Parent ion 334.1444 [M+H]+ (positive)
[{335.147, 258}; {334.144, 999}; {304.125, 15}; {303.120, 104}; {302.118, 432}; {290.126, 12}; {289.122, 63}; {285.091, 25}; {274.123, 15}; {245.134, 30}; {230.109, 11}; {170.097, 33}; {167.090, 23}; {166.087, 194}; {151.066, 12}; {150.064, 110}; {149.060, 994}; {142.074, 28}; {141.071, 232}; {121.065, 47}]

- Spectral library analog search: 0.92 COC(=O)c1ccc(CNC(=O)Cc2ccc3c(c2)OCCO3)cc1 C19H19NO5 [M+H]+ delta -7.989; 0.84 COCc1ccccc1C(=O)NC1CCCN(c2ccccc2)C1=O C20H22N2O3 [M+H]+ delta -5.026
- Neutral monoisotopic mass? 333.1365
- Which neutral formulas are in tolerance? C21H19NO3 (+1.9 ppm), C13H23N3O5S (+3.8 ppm), C11H26ClFN3O3P (-3.9 ppm), C12H24N5O2PS (-5.1 ppm), C13H24ClN5OS (-5.7 ppm); 54 CHNOPSFCl formulas within 10 ppm
- Neutral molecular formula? C21H19NO3
- Chemical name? methyl 4-{[2-(naphthalen-2-yl)acetamido]methyl}benzoate
- Annotated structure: COC(=O)c1ccc(CNC(=O)Cc2ccc3ccccc3c2)cc1
- Which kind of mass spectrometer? Bruker timsTOF Pro 2
- Energy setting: 20 eV
- Collision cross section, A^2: 189.4
